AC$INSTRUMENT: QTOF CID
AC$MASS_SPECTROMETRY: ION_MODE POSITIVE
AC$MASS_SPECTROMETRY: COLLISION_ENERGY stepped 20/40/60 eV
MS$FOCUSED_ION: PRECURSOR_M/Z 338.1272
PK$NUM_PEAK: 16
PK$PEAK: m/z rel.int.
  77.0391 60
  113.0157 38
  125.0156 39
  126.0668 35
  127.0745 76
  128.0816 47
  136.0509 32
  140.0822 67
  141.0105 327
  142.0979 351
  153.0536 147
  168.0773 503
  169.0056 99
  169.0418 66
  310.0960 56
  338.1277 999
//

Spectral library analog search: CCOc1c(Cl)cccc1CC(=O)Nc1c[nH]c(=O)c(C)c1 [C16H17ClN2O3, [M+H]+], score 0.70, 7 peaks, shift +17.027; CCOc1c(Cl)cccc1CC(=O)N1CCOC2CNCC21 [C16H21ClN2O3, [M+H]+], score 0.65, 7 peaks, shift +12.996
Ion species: [M+H]+
Possible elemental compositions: C12H21FN3O5P (-1.1 ppm), C16H20ClN3O3 (+1.8 ppm), C11H21Cl2N7O (+4.3 ppm); 60 CHNOPSFCl formulas within 10 ppm
Which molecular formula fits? C16H20ClN3O3
What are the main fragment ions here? 169.0056 C8H6ClO2+, 168.0773 C7H10N3O2+, 142.0979 C6H12N3O+, 141.0105 C7H6ClO+, 140.0822 C6H10N3O+
Suggested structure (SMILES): CCOc1c(Cl)cccc1CC(=O)Nc1c(C)nn(C)c1OC
